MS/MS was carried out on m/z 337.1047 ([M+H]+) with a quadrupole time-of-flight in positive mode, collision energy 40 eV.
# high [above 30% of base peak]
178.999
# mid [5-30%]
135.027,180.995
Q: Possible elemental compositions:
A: C16H20N2O2S2 (+2.4 ppm), C14H25O3PS2 (-2.5 ppm), C18H18F2O2S (-6.3 ppm), C16H17FN2O3S (+9.0 ppm); 92 CHNOPSFCl formulas within 10 ppm
Q: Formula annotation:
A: C16H20N2O2S2
Q: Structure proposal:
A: O=C(NCCC1CCCO1)NC(c1cccs1)c1cccs1
